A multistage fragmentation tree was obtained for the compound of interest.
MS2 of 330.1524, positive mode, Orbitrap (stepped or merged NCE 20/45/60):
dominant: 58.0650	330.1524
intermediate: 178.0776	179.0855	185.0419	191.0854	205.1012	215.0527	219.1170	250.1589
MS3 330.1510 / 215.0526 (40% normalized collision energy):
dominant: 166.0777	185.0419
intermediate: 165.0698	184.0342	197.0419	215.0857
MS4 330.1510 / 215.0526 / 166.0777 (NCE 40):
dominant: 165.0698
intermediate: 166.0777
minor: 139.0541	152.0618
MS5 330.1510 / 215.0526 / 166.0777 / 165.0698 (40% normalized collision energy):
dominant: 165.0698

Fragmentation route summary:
C19H24NO2S+, minus C6H13NO gives C13H11OS+, minus HOS gives C13H10+, minus H gives C13H9+
1. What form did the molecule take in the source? [M+H]+
2. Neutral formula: C19H23NO2S
3. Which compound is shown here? 3-(6,6-dioxido-5,7-dihydrodibenzo[c,e]thiepin-5-yl)-N,N-dimethyl-1-propanamine
4. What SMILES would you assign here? CN(C)CCCC1c2ccccc2-c2ccccc2CS1(=O)=O
